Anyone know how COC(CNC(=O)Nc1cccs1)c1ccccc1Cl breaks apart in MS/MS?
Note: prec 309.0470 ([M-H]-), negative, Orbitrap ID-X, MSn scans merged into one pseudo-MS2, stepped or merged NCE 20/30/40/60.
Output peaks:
m/z	rel. int.	ion
41.9981	18	CNO-
98.0066	91	C4H4NS-
116.0504	9	C8H6N-
141.0121	3	C5H5N2OS-
152.0269	100	C8H7ClN-
277.0198	5	C13H10ClN2OS-
309.0462	18	C14H14ClN2O2S-
